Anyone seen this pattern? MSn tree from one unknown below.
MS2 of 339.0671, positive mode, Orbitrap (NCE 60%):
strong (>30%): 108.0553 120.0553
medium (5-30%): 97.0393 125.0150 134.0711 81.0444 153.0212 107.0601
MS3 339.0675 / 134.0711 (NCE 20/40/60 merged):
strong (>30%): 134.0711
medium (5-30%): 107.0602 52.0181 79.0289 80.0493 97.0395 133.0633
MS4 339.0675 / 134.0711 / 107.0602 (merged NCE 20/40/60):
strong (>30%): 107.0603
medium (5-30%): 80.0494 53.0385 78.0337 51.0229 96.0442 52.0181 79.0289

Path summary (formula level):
C14H16ClN4O2S+, minus C7H8ClNO2S gives C7H8N3+, minus CHN gives C6H7N2+
ADDUCT	[M+H]+
FORMULA	C14H15ClN4O2S
SMILES	Cc1ccc(S(=O)(=O)NC2CN(c3cnccn3)C2)cc1Cl
